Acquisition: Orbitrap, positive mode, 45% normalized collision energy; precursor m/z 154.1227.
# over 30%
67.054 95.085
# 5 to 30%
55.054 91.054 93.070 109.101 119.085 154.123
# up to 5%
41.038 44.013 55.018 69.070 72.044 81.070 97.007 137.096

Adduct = [M+H-H2O]+
Candidate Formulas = C9H17NO2 (+0.3 ppm)
Formula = C9H17NO2
Fragments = 119.085 C9H11+, 95.085 C7H11+, 93.070 C7H9+, 91.054 C7H7+, 67.054 C5H7+
Smiles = NC1CCCCC1CCC(=O)O
